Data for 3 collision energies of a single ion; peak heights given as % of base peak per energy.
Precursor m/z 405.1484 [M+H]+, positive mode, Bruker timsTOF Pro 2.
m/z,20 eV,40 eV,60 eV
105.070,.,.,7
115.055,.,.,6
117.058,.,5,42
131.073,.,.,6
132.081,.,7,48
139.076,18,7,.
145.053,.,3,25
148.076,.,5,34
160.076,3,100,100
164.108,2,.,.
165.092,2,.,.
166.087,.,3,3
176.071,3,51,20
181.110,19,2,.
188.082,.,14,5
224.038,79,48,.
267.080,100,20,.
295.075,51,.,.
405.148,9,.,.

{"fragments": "295.075 C13H15N2O4S+; 224.038 C10H10NO3S+; 181.110 C10H15NO2+; 160.076 C10H10NO+; 148.076 C9H10NO+; 145.053 C9H7NO+; 139.076 C8H11O2+; 132.081 C9H10N+", "formula": "C20H24N2O5S", "smiles": "O=S(=O)(c1ccc2c(c1)C(C)(C)C(=O)N2)N1CCOCC1c1ccc(CC)o1"}
